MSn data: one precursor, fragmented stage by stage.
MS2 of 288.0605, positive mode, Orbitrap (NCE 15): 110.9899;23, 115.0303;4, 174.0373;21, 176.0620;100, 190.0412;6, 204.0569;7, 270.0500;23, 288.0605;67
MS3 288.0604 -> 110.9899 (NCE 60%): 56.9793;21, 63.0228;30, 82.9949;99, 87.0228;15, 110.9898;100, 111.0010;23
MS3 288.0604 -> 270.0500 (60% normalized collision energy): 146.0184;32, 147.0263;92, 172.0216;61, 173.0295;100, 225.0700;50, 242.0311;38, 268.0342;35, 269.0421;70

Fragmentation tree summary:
C14H11FN3OS+ -(H2O)-> C14H9FN3S+
What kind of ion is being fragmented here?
[M+H-H2O]+
Write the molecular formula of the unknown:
C14H12FN3O2S
Predicted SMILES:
OC(CNc1ncc(F)cn1)c1ccc(-c2cccs2)o1
